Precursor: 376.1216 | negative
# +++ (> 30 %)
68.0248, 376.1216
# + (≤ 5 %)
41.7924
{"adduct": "[M-H]-", "neutral_mass": "377.1288", "candidate_formulas": "C20H16FN5O2 (+0.2 ppm), C13H24N5O4PS (+0.6 ppm), C12H26ClF2N5S2 (+0.7 ppm), C13H26Cl2FN3O4 (+1.2 ppm), C23H23NS2 (+4.5 ppm); 55 CHNOPSFCl formulas within 5 ppm", "formula": "C20H16FN5O2", "smiles": "O=C(CCn1ccnn1)Nc1ccc(Oc2ccc(F)cc2)c2ccncc12", "instrument": "Orbitrap ID-X", "collision_energy": "20% (normalized)"}
